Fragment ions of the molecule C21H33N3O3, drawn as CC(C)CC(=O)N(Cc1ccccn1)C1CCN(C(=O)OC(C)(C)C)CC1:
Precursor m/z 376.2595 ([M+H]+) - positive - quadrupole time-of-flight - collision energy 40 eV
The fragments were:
109.077	100
192.150	99
84.081	76
193.147	21
135.056	11
92.050	7
218.130	7
128.072	3
82.065	3
175.123	3
85.065	3
121.077	3
